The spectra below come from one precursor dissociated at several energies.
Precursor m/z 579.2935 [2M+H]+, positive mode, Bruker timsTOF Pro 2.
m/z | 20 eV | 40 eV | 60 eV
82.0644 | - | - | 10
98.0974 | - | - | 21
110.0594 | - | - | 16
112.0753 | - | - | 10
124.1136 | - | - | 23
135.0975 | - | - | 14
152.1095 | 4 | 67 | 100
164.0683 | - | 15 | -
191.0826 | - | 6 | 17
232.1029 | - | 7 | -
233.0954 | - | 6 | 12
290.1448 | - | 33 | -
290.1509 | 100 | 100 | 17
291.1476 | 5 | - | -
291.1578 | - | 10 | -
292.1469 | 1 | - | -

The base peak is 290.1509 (C15H20N3O3+) when the collision energy is low and 152.1095 (C9H14NO+) when it is high.
Q: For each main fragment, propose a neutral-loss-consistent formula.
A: 290.1509 C15H20N3O3+, 191.0826 C10H11N2O2+, 152.1095 C9H14NO+, 124.1136 C8H14N+, 112.0753 C6H10NO+, 98.0974 C6H12N+
Q: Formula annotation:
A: C15H19N3O3
Q: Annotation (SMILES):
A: O=C(c1ccon1)N1CCC2C(CCC(=O)N2C2CC2)C1
